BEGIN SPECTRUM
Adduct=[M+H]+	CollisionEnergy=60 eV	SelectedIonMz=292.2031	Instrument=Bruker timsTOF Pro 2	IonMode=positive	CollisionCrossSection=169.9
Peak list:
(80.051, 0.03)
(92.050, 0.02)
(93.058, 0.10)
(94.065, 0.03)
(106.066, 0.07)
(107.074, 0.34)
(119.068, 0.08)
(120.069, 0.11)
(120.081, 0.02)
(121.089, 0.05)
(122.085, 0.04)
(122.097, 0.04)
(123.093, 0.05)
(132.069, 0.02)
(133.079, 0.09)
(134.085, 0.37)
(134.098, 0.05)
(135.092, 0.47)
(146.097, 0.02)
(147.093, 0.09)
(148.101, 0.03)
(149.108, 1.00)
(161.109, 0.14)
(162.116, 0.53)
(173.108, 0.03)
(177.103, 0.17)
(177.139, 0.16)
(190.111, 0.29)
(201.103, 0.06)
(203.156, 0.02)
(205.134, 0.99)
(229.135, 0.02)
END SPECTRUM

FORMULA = C16H25N3O2
SMILES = CCc1cc(N2CCCC(O)(CC(=O)N(C)C)C2)ccn1
